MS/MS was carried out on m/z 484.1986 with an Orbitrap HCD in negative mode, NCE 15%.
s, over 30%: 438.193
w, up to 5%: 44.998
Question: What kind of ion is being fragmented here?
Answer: [M+HCOO]-
Question: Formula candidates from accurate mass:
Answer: C18H29N7O4S (+0.5 ppm), C26H25N5O2 (-1.0 ppm), C17H31ClFN5O5 (+1.4 ppm); 60 CHNOPSFCl formulas within 5 ppm
Question: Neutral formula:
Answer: C26H25N5O2
Question: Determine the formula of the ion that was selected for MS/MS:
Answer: C27H26N5O4-
Question: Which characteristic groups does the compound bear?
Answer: amide, benzene ring, indole, piperidine, furan, pyrimidine
Question: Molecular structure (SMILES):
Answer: N(CCc1c[nH]c2ccccc12)C(=O)C1CCN(c2ncnc3c2oc2ccccc23)CC1
